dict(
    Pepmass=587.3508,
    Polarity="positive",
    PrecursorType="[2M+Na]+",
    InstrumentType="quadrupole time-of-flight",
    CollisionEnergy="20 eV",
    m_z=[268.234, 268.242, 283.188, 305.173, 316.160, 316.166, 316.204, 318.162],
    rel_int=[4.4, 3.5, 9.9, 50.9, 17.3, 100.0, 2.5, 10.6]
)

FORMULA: C12H22N6O2
RDBE: 5
